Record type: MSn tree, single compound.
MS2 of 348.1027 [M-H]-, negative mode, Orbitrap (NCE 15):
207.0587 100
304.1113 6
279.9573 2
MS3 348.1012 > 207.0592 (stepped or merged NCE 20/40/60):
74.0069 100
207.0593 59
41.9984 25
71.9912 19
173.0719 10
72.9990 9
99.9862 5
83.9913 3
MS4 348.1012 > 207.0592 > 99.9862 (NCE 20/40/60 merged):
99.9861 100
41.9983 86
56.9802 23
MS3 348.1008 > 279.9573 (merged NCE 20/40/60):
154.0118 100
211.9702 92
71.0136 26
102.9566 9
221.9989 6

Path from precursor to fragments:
C16H18N3O4S- -(C6H7NO3)-> C10H11N2OS- -(C7H9N)-> C3H2NOS-
Formula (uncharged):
C16H19N3O4S
Assigned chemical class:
Lactams / Beta lactams
Biosynthetic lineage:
Amino acids and Peptides > β-lactams > Penicillins
Enter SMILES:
CC1(C)SC2C(NC(=O)C(N)c3ccccc3)C(=O)N2C1C(=O)O
What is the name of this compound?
Ampicillin
What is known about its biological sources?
Streptomyces niveus, Streptomyces koyangensis and others
